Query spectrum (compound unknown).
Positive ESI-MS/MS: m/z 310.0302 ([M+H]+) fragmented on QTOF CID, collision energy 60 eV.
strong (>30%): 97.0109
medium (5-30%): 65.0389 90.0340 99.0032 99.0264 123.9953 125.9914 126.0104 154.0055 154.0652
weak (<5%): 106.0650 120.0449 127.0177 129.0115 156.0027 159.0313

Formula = C14H12ClNO3S
Smiles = COC(=O)c1ccc(Cl)c(NC(=O)Cc2cccs2)c1
